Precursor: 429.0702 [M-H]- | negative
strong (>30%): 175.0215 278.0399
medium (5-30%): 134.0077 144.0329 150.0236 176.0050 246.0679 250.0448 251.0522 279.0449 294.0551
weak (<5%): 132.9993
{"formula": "C19H18N4O4S2", "fragments": "278.0399 C15H8N3OS-; 250.0448 C14H8N3S-; 150.0236 C4H8NO3S-; 134.0077 C7H4NS-", "smiles": "O=C(Nc1nc(-c2ccccn2)cs1)c1cccc(S(=O)(=O)N2CCOCC2)c1", "instrument": "Bruker timsTOF Pro 2", "collision_energy": "60 eV", "ccs": "206.0"}
